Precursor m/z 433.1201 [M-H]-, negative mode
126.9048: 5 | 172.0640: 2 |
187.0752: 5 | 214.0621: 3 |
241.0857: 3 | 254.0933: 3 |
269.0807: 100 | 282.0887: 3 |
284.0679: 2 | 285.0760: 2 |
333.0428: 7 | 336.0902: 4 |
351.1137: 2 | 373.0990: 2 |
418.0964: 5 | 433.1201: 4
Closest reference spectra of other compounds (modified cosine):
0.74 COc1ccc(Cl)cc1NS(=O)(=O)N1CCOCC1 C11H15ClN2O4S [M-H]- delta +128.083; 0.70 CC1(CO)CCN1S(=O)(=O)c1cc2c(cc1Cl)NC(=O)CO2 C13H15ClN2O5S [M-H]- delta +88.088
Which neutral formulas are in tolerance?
C14H17F3N8O5 (-0.1 ppm), C21H23ClF4O3 (+0.4 ppm), C19H22N4O6S (+3.2 ppm), C21H26ClF3O2S (-4.7 ppm), C17H17ClF2N10 (-4.7 ppm); 129 CHNOPSFCl formulas within 5 ppm
So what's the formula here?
C19H22N4O6S
The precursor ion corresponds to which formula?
C19H21N4O6S-
Notes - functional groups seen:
lactam; methoxy; sulfonamide; benzene ring; morpholine; pyrazole
SMILES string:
COc1ccc(-c2c(C)nn3c2NC(=O)CCC3=O)cc1S(=O)(=O)N1CCOCC1
Compound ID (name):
3-[4-METHOXY-3-(MORPHOLINE-4-SULFONYL)PHENYL]-2-METHYL-4H,5H,6H,7H,8H-PYRAZOLO[1,5-A][1,3]DIAZEPINE-5,8-DIONE
Which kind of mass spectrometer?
Orbitrap ID-X
Energy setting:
NCE 45%
